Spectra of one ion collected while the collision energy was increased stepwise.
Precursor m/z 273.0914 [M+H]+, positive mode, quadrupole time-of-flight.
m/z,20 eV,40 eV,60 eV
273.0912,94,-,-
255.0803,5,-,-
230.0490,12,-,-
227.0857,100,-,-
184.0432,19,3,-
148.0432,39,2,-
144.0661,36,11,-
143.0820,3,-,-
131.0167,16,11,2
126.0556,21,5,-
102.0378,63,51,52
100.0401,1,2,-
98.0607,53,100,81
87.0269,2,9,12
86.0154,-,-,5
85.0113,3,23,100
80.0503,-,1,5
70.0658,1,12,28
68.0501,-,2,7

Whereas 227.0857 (C10H15N2O2S+) is the most intense fragment under gentle conditions, 85.0113 (C4H5S+) prevails under harsh ones.
fragments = 230.0490 C9H12NO4S+; 227.0857 C10H15N2O2S+; 184.0432 C8H10NO2S+; 148.0432 C5H10NO2S+; 144.0661 C6H10NO3+; 131.0167 C5H7O2S+; 126.0556 C6H8NO2+; 102.0378 C4H8NS+
formula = C11H16N2O4S
smiles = CN1CC(C(=O)NC2(C(=O)O)CCSC2)CC1=O
